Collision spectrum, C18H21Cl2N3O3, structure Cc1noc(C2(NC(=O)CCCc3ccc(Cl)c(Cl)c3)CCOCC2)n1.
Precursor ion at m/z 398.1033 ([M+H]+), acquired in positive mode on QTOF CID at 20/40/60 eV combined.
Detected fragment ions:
100.0761:999 158.9768:617 184.1087:392 215.0030:350 167.0820:196 398.1040:164 162.0236:160 137.0713:119 70.0657:51 82.0654:47 196.9926:46
